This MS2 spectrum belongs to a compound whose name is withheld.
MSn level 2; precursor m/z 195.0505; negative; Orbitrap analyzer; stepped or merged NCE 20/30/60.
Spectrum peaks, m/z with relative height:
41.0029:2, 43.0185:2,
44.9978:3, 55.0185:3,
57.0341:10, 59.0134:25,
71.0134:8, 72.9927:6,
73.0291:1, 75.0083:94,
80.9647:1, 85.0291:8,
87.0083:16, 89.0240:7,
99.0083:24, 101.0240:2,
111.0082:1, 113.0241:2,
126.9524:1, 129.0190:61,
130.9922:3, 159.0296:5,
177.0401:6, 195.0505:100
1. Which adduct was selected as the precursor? [M-H]-
2. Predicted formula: C6H12O7
3. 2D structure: O=C(O)C(O)C(O)C(O)C(O)CO
4. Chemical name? gluconic acid
5. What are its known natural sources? Escherichia coli, Arabidopsis thaliana, Vicia faba and 5 more
